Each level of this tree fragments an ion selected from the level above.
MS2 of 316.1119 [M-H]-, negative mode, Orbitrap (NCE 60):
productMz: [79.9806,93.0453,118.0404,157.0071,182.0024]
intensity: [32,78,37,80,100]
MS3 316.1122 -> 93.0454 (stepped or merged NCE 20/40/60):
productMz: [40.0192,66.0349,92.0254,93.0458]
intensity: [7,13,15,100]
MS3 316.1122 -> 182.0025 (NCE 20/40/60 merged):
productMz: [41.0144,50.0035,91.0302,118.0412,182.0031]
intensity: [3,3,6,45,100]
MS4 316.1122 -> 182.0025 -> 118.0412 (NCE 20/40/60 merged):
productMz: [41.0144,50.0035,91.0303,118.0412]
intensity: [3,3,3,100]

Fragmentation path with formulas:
C16H18N3O2S- -(C11H13NO2S)-> C5H5N2-
Formula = C16H19N3O2S
Smiles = S(N)(=O)(=O)c1cccnc1NCC1(c2ccccc2)CCC1
